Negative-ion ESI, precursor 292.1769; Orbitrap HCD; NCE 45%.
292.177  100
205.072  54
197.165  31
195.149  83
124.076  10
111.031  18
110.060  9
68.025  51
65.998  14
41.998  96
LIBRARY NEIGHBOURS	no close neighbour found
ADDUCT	[M-H]-
FORMULA	C14H23N5O2
PRECURSOR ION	C14H22N5O2-
FRAGMENTS	205.072 C9H9N4O2-, 195.149 C11H19N2O-, 41.998 CNO-
SMILES	CC(C)C(C)NC(=O)C1CCN(C(=O)c2cn[nH]n2)CC1
